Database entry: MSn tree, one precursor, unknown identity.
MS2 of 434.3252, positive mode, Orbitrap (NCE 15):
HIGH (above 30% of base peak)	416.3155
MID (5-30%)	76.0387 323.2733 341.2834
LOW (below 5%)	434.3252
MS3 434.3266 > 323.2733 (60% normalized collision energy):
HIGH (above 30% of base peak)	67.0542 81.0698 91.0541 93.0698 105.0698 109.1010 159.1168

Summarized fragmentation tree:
C26H44NO4+ -(C2H9NO4)-> C24H35+
adduct	[M+H]+
formula	C26H43NO4
class	Lipids and lipid-like molecules / Steroids and steroid derivatives
np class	Terpenoids > Steroids
name	Glycolithocholic acid
smiles	CC(CCC(=O)NCC(=O)O)C1CCC2C3CCC4CC(O)CCC4(C)C3CCC12C
